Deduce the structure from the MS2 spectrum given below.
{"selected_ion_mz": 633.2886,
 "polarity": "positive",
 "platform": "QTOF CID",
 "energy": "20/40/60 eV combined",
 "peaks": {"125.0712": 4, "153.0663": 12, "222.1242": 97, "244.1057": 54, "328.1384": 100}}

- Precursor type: [2M+Na]+
- Monoisotopic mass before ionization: 305.1488
- Determine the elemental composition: C14H19N5O3
- Functional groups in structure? tertiary amine, pyrrolidine, pyrimidine
- Translate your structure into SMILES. Cc1nc(C2CCCN2Cc2cc(=O)n(C)c(=O)n2C)no1
